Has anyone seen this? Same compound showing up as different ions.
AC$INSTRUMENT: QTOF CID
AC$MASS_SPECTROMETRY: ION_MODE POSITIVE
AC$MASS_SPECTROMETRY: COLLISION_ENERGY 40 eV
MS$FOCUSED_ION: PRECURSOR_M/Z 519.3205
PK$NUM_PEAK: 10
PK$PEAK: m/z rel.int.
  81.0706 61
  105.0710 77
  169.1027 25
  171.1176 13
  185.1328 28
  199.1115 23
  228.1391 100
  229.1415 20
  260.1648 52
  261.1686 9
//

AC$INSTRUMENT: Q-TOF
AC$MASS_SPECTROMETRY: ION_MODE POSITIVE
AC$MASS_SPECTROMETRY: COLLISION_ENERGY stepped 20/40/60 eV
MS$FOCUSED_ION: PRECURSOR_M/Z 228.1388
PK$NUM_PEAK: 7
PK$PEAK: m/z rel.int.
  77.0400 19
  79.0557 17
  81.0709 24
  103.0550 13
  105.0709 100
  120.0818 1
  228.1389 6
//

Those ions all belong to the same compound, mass 259.1566 from 519.3205 as [2M+H]+; 259.1577 from 228.1388 as [M+H-CH3OH]+.
Formula	C16H21NO2
Fragments	from the [2M+H]+ precursor, 260.1648 C16H22NO2+, 228.1391 C15H18NO+, 199.1115 C14H15O+, 105.0710 C8H9+, 81.0706 C6H9+
Smiles	COCc1cccc(CNC(=O)CC2C=CCC2)c1
